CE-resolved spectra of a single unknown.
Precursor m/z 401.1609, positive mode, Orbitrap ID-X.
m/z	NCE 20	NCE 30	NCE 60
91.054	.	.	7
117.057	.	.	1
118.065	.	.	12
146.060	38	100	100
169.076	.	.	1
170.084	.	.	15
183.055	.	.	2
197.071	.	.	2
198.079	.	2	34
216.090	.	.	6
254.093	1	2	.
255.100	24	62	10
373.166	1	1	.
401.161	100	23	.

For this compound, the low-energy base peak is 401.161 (C23H21N4O3+) and the high-energy base peak is 146.060 (C9H8NO+).
Q: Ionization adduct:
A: [M+H]+
Q: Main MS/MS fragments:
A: 146.060 C9H8NO+, 118.065 C8H8N+
Q: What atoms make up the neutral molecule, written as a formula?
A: C23H20N4O3
Q: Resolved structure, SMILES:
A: CN1C(=O)C(c2c(-c3ccccc3)[nH]c3c2c(=O)n(C)c(=O)n3C)c2ccccc21
